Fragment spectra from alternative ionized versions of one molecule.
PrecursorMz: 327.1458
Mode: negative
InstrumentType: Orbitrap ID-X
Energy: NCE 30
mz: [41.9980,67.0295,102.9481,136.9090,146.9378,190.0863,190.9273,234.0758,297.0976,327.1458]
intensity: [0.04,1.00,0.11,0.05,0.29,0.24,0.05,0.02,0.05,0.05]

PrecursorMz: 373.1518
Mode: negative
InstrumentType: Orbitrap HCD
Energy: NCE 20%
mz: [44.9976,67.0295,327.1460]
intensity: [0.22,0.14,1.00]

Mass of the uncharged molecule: 328.1531 from 327.1458 as [M-H]-, 328.1536 from 373.1518 as [M+HCOO]-.
{"formula": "C17H20N4O3", "fragments": "from the [M-H]- precursor, 297.0976 C15H13N4O3-, 190.0863 C11H12NO2-, 67.0295 C3H3N2-, 41.9980 CNO-", "smiles": "COc1ccc(OC)c2c1cc(C(=O)NCCn1ccnc1)n2C"}
